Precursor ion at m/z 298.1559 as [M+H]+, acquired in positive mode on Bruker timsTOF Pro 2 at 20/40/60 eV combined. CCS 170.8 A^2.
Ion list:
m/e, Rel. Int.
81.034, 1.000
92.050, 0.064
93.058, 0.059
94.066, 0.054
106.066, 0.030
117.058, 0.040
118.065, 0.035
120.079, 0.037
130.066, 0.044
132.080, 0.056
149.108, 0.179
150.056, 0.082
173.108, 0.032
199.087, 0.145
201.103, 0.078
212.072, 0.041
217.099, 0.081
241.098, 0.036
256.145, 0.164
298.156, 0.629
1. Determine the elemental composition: C17H19N3O2
2. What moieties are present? lactam; secondary amine; pyridine; furan
3. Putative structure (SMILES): C1(N2C(=O)CC(NCc3ccco3)C2c2cccnc2)CC1
